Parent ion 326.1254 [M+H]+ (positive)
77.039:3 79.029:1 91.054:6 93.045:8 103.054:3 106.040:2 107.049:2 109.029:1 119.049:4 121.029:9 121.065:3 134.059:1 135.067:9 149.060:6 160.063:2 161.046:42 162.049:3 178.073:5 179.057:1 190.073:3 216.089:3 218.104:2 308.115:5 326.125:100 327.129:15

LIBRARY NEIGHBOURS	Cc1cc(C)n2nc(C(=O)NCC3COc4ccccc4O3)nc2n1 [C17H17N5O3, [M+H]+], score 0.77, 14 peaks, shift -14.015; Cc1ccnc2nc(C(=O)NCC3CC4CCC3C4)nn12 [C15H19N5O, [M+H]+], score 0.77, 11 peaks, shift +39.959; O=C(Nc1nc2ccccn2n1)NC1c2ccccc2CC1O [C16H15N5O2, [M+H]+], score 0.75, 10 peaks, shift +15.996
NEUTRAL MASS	325.1175
FORMULA	C16H15N5O3
DIAGNOSTIC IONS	77.039 = phenyl
NAME	N-[(2,3-dihydro-1,4-benzodioxin-2-yl)methyl]-7-methyl-[1,2,4]triazolo[1,5-a]pyrimidine-2-carboxamide
SMILES	Cc1ccnc2nc(C(=O)NCC3COc4ccccc4O3)nn12
INSTRUMENT	Bruker timsTOF Pro 2
COLLISION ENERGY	stepped 20/40/60 eV
CCS	167.5
